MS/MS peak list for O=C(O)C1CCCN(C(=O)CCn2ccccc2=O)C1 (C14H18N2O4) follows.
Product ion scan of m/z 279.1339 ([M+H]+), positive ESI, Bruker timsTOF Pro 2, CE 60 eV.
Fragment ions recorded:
78.0343 33
81.0333 2
82.0653 3
84.0810 86
94.0656 5
96.0448 100
96.0810 4
112.0760 60
124.0761 11
130.0870 4
138.0920 5
